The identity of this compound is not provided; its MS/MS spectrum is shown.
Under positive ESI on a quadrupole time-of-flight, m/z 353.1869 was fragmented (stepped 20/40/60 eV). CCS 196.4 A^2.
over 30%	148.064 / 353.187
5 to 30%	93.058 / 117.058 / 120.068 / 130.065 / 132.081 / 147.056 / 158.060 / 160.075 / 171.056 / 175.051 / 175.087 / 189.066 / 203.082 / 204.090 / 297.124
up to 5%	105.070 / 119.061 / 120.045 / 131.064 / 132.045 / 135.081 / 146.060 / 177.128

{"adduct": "[M+H]+", "neutral_mass": "352.1787", "precursor_ion": "C21H25N2O3+", "fragments": "204.090 C11H12N2O2+, 203.082 C11H11N2O2+, 189.066 C10H9N2O2+, 175.087 C10H11N2O+, 175.051 C9H7N2O2+, 148.064 C8H8N2O+, 147.056 C8H7N2O+, 132.081 C9H10N+", "formula": "C21H24N2O3", "rdbe": "11", "groups": "amide, lactam, benzene ring", "smiles": "CC(Oc1cccc(C(C)(C)C)c1)C(=O)Nc1cccc2c1CNC2=O"}
